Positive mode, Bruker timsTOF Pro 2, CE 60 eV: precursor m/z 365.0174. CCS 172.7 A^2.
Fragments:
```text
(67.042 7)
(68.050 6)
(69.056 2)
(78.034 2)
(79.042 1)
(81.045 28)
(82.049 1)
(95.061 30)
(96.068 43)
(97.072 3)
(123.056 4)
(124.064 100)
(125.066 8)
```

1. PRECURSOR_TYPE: [M+H]+
2. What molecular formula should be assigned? C13H11ClF2N2O4S
3. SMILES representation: S(=O)(=O)(Nc1cccn(C)c1=O)c1ccc(OC(F)F)c(Cl)c1
